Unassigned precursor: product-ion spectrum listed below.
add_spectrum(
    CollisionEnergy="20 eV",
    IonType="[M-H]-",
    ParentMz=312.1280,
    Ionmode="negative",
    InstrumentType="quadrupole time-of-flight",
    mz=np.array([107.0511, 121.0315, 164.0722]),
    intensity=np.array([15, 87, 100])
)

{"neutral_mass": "313.1348", "fragments": "164.0722 C9H10NO2-; 121.0315 C4H9O2S-; 107.0511 C7H7O-", "formula": "C15H23NO4S", "groups": "amide, sulfone, benzene ring", "name": "2-(4-methylphenoxy)-N-[2-(2-methylpropane-2-sulfonyl)ethyl]acetamide", "smiles": "Cc1ccc(OCC(=O)NCCS(=O)(=O)C(C)(C)C)cc1"}
